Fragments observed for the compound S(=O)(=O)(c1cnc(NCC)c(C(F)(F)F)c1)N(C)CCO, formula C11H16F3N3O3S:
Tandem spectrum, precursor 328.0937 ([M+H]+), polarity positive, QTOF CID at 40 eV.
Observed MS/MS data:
207.0751/73  205.0592/27  190.0724/100  163.0484/29[C6H6F3N2+]  162.0405/22  161.0334/20  143.0424/61  141.0266/19
Ion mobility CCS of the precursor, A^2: 168.7
